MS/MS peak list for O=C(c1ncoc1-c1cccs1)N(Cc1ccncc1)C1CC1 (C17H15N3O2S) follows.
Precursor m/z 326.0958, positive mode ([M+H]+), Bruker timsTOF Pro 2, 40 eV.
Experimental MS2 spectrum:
over 30%: m/z 93.058 [C6H7N+] 106.065 133.077 [C8H9N2+] 148.100 [C9H12N2+]
5 to 30%: m/z 79.042 [C5H5N+] 107.064 119.061 [C7H7N2+] 120.081 122.006 [C6H4NS+] 132.081 [C9H10N+] 147.092 [C9H11N2+] 177.996 [C8H4NO2S+]
